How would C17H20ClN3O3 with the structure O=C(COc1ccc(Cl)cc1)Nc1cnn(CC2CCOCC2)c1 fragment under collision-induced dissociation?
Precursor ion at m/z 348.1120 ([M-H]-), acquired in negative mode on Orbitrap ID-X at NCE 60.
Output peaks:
- (126.0108, 5)
- (126.9949, 100)
- (191.0247, 15)
